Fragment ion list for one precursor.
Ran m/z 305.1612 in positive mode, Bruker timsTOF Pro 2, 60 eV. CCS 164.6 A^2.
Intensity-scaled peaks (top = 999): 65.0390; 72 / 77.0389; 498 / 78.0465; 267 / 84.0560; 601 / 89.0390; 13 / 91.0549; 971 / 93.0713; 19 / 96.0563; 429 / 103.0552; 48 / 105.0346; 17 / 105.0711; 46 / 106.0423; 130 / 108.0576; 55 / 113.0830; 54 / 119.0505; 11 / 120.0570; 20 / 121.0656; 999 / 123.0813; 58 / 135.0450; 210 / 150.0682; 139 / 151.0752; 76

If [M+H]+ is correct, the neutral compound is 305.1612 - 1.0073 = 304.1539 Da.
Got 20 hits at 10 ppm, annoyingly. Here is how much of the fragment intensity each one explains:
C15H20N4O3 +1.3 ppm, 100%
C12H21FN4O4 -2.5 ppm, 100%
C9H21N8O2P +4.7 ppm, 100%
Tied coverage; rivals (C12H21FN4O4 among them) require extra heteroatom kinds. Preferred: C15H20N4O3, +1.3 ppm, RDBE 8.
Main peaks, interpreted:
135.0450 C8H7O2+, loss of C7H14N4O
121.0656 C8H9O+, loss of C7H12N4O2
96.0563 C4H6N3+, loss of C11H15NO3
91.0549 C7H7+, loss of C8H14N4O3; benzyl/tropylium
84.0560 C3H6N3+, loss of C12H15NO3
78.0465 C6H6+, loss of C9H15N4O3
77.0389 C6H5+, loss of C9H16N4O3; phenyl
Bond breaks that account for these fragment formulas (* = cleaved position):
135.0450 *c1cc(OC)ccc1OC
96.0563 *Cc1ncnn1C
84.0560 *c1ncnn1C
Final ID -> COc1ccc(OC)c(CCC(=O)NCc2ncnn2C)c1 | C15H20N4O3
